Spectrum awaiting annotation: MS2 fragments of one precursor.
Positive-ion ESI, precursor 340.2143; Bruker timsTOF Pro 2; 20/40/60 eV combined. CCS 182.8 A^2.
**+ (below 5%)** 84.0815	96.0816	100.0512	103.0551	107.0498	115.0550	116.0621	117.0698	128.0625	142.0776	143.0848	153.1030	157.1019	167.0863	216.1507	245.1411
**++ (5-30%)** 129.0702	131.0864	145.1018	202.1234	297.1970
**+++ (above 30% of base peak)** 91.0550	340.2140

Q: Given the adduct [M+H]+, what is the neutral mass? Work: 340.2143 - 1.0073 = 339.2070 Da.
Note: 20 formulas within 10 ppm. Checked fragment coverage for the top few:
C16H26FN5O2 -0.1 ppm, 96%
C17H30N3O2P -1.6 ppm, 98%
C19H25N5O +3.3 ppm, 99%
In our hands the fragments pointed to C19H25N5O: +3.3 ppm, RDBE 10.
Going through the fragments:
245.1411 C13H17N4O+, loss of C6H9N
202.1234 C13H16NO+, loss of C6H10N4
145.1018 C11H13+, loss of C8H13N5O
131.0864 C10H11+, loss of C9H15N5O
129.0702 C10H9+, loss of C9H17N5O
103.0551 C8H7+, loss of C11H19N5O
96.0816 C6H10N+, loss of C13H16N4O
91.0550 C7H7+, loss of C12H19N5O
84.0815 C5H10N+, loss of C14H16N4O
Putative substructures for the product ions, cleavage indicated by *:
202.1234 *CC(=O)NCC1(c2ccccc2)CCC1
145.1018 *CC1(c2ccccc2)CCC1
131.0864 *C1(c2ccccc2)CCC1
129.0702 *C1(c2ccccc2)CCC1
Result: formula C19H25N5O, SMILES O=C(Cn1nnnc1C1CCCC1)NCC1(c2ccccc2)CCC1
